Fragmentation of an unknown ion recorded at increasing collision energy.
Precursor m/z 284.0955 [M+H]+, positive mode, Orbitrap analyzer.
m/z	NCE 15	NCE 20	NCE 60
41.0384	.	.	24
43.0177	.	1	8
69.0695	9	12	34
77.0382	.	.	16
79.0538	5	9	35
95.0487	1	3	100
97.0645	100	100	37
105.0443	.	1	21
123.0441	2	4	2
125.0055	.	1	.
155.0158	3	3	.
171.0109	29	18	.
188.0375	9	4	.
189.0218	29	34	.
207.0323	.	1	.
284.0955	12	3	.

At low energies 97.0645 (C6H9O+) dominates the spectrum; 95.0487 (C6H7O+) does so at high energies.
{"formula": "C13H17NO4S", "smiles": "O(C)c1ccccc1S(=O)(=O)NC(=O)C1CC1(C)C"}
